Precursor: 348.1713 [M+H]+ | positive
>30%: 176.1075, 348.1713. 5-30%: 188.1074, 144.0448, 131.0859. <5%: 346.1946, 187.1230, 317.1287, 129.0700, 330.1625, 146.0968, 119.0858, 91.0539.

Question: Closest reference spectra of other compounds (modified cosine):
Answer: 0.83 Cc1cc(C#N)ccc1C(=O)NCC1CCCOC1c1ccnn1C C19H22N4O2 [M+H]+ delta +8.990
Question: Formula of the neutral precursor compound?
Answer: C21H21N3O2
Question: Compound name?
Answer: 3-cyano-4-methyl-N-{[(2R,3S)-1-methyl-5-oxo-2-phenylpyrrolidin-3-yl]methyl}benzamide
Question: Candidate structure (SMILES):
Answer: N(CC1CC(=O)N(C)C1c1ccccc1)C(=O)c1ccc(C)c(C#N)c1
Question: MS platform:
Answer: Bruker timsTOF Pro 2
Question: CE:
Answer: 20 eV
Question: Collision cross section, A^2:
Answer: 192.8
